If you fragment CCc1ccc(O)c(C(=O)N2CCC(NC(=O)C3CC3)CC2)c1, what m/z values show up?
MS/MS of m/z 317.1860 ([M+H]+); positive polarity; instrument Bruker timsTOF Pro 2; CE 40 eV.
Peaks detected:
MINOR: 101.1078 [C5H13N2+], 103.0550 [C8H7+], 77.0391 [C6H5+], 91.0548 [C7H7+], 121.0653 [C8H9O+], 152.1078 [C9H14NO+] | INTERMEDIATE: 84.0814 [C5H10N+], 169.1339 [C9H17N2O+] | DOMINANT: 149.0602 [C9H9O2+]
CCS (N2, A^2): 178.6
